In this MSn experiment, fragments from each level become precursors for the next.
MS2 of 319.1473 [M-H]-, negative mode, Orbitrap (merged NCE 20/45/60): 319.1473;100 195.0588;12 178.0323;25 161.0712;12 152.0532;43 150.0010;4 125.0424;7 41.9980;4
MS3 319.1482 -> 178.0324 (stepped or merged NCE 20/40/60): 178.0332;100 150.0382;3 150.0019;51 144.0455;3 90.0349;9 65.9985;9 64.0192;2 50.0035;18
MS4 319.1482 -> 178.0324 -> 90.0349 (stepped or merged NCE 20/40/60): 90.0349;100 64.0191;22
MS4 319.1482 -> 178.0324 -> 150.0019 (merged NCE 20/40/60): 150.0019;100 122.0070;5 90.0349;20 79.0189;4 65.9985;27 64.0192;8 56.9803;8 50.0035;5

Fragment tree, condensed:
C17H23N2O2S- -(C8H15NO)-> C9H8NOS- -(C2H4)-> C7H4NOS-
{"formula": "C17H24N2O2S", "smiles": "NC(=O)c1c(NC(=O)CCC2CCCC2)sc2c1CCCC2"}
